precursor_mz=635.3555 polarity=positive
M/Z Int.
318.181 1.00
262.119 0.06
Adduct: [2M+H]+
Formula: C17H23N3O3
Smiles: CCCc1nnc(NCc2ccc(C(=O)OC(C)(C)C)cc2)o1
Instrument: Bruker timsTOF Pro 2
Collision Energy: 20 eV
Ccs: 264.1
